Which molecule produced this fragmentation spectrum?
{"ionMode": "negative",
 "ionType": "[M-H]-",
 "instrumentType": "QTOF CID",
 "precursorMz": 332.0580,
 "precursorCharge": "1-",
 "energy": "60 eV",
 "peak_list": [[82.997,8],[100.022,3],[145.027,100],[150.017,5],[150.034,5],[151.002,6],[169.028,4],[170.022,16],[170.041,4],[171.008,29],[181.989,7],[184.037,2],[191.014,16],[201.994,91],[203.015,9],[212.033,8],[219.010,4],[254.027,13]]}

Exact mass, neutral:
333.0646
Determine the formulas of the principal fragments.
212.033 C10H5F3NO-, 170.022 C8H3F3N-, 145.027 C7H4F3-
Mass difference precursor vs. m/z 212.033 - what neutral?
C4H8O2S
What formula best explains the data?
C14H14F3NO3S
Inferred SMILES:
c1cc(C(F)(F)F)ccc1C(=O)NC1(C(=O)OC)CCSC1
